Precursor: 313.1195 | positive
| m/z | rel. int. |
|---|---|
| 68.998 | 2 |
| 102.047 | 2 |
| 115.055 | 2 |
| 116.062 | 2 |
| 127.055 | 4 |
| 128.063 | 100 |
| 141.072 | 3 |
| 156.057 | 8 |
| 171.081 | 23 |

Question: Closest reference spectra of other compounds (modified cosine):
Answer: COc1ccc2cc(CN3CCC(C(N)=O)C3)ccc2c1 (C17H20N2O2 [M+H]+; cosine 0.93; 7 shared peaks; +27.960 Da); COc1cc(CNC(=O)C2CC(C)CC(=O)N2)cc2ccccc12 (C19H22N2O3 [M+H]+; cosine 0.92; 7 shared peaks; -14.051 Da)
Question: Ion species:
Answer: [M+H]+
Question: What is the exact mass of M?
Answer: 312.1110
Question: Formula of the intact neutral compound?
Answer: C17H16N2O4
Question: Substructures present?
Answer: amide; methoxy; benzene ring
Question: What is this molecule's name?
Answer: N-[(6-methoxynaphthalen-2-yl)methyl]-2-methyl-3-oxo-2,3-dihydro-1,2-oxazole-5-carboxamide
Question: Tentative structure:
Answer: COc1ccc2cc(CNC(=O)c3cc(=O)n(C)o3)ccc2c1
Question: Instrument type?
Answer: Bruker timsTOF Pro 2
Question: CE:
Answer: 60 eV
Question: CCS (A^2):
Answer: 187.8
